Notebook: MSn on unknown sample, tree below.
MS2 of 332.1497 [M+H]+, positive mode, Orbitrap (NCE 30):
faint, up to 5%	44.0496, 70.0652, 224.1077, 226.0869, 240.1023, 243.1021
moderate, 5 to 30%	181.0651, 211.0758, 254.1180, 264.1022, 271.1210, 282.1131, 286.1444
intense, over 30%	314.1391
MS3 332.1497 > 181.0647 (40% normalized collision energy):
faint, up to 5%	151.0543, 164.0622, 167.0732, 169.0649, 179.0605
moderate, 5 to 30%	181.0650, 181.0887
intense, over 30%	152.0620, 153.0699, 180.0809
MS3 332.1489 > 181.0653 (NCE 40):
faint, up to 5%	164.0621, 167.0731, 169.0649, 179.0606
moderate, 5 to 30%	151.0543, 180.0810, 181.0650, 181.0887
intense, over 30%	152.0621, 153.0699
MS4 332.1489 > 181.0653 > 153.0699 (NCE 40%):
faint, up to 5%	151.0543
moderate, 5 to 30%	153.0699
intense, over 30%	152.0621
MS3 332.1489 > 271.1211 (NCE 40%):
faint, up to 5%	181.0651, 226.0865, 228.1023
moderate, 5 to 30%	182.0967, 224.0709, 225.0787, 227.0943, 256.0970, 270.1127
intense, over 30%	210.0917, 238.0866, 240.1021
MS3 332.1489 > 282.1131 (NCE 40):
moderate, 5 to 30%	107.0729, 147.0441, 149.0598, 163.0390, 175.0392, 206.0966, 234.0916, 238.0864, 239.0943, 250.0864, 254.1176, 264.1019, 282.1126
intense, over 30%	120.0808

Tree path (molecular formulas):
C18H22NO5+ -(C5H13NO4)-> C13H9O+ -(CO)-> C12H9+
C18H22NO5+ -(C2H5O2)-> C16H17NO3+
C18H22NO5+ -(CH6O2)-> C17H16NO3+
1. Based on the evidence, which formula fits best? C18H21NO5
2. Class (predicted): Alkaloids and derivatives > Amaryllidaceae alkaloids > Tazettine-type amaryllidaceae alkaloids
3. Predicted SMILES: COC1C=CC23c4cc5c(cc4COC2(O)CN(C)C3C1)OCO5
4. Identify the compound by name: Tazettine
